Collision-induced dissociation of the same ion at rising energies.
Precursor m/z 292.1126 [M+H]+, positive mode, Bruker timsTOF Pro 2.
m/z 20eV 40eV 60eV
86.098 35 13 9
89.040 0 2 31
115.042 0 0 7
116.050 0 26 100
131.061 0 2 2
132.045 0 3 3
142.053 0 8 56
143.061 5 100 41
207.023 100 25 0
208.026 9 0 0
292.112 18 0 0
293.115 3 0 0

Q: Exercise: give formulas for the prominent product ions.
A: 207.023 C9H7N2O2S+, 143.061 C9H7N2+, 142.053 C9H6N2+, 86.098 C5H12N+
Q: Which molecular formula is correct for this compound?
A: C14H17N3O2S
Q: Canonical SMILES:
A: O=S(=O)(Nc1cnc2ccccc2c1)N1CCCCC1
